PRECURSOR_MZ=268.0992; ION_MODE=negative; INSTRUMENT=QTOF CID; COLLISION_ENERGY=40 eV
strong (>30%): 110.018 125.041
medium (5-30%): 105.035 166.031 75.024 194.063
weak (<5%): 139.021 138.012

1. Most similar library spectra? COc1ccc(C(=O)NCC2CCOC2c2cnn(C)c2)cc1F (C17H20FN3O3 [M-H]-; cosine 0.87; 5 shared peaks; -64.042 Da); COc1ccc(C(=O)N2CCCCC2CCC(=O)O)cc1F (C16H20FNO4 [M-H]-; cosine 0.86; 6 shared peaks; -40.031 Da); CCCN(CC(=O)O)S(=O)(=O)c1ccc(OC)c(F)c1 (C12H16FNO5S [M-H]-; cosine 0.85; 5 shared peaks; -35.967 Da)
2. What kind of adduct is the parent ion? [M-H]-
3. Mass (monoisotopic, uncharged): 269.1063
4. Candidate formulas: C13H16FNO4 (+0.5 ppm), C8H19N3O5S (+7.2 ppm), C13H19NO3S (-7.8 ppm), C11H15F4NO2 (+9.6 ppm); 21 CHNOPSFCl formulas within 10 ppm
5. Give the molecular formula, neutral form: C13H16FNO4
6. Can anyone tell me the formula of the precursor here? C13H15FNO4-
7. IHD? 6
8. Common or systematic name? (2R)-2-[(3-fluoro-4-methoxyphenyl)formamido]-3-methylbutanoic acid
9. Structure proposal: c1(C(=O)NC(C(=O)O)C(C)C)ccc(OC)c(F)c1
